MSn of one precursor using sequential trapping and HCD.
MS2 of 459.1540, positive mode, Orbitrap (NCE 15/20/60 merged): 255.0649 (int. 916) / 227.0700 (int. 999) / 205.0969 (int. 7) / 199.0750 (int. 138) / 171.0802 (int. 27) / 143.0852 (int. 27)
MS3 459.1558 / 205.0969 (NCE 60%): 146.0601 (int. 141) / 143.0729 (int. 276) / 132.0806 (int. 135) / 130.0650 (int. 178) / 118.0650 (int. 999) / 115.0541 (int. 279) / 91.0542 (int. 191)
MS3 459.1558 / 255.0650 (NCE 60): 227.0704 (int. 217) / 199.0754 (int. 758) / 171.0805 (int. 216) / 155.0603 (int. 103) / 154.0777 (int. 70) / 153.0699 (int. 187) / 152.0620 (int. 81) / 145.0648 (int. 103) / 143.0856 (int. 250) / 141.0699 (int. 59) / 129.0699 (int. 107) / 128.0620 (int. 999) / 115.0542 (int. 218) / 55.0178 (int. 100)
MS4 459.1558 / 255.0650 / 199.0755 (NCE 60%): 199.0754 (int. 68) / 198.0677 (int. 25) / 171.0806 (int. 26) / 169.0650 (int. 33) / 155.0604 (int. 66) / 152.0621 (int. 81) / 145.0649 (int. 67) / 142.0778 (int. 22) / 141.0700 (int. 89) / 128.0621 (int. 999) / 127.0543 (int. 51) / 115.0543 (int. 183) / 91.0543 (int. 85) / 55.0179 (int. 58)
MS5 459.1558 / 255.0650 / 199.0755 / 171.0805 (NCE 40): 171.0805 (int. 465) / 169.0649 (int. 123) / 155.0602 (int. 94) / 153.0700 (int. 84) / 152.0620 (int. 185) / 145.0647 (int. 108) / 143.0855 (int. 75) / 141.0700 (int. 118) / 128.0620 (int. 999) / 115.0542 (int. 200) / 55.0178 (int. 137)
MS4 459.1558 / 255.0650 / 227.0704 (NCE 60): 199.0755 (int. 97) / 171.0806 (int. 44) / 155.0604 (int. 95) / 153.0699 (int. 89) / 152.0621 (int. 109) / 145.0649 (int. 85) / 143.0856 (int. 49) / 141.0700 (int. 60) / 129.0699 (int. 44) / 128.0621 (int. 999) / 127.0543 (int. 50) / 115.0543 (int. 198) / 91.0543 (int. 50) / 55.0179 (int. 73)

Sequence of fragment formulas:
C26H23N2O6+, minus C15H10O4 gives C11H13N2O2+
C26H23N2O6+, minus C11H12N2O2 gives C15H11O4+, minus C2O2 gives C13H11O2+, minus CO gives C12H11O+
C26H23N2O6+, minus C11H12N2O2 gives C15H11O4+, minus CO gives C14H11O3+
Anyone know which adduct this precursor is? [M+H]+
Identify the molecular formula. C26H22N2O6
Identified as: EiM07-29544
Candidate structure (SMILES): c1(C)coc2cc3oc(=O)c(CC(=O)NC(Cc4c[nH]c5ccccc45)C(=O)O)c(C)c3cc12
